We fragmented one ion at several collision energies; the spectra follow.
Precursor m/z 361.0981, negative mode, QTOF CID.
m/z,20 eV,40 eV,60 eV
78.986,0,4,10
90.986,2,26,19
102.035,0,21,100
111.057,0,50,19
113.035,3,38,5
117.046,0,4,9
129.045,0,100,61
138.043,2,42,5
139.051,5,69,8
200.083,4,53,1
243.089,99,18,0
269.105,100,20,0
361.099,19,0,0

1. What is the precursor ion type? [M-H]-
2. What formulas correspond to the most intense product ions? 269.105 C14H13N4O2-, 243.089 C12H11N4O2-, 200.083 C11H10N3O-, 139.051 C6H7N2O2-, 138.043 C6H6N2O2-, 113.035 C4H5N2O2-, 111.057 C5H7N2O-, 90.986 C2H3O2S-
3. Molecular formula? C16H18N4O4S
4. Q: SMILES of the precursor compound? CC(NC(=O)c1cnc2ccccc2n1)C(=O)N1CCS(=O)(=O)CC1
